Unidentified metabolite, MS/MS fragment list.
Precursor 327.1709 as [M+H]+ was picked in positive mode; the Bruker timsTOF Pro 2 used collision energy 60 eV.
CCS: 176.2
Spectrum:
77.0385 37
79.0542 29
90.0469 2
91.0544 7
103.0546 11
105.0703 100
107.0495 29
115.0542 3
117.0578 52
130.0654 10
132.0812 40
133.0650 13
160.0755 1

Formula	C19H22N2O3
Smiles	O=C(NCc1ccccc1OCCO)C1CCCc2cccnc21
